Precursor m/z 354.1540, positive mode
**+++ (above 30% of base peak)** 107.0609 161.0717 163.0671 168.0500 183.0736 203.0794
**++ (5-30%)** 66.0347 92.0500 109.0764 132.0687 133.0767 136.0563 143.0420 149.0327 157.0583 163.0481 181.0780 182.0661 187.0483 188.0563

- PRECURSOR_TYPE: [M+H]+
- Exact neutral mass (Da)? 353.1463
- Molecular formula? C16H18F3N5O
- What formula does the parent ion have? C16H19F3N5O+
- Which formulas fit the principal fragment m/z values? 203.0794 C9H10F3N2+; 187.0483 C8H6F3N2+; 163.0671 C9H8FN2+; 161.0717 C9H9N2O+; 149.0327 C5H4F3N2+; 109.0764 C6H9N2+; 107.0609 C6H7N2+; 92.0500 C6H6N+
- Please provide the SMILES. c1nc(C2CCCN(C(=O)c3cc(C)nc(C)n3)C2)[nH]c1C(F)(F)F
- MS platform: Bruker timsTOF Pro 2
- CE: 60 eV
- Collision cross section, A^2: 174.1
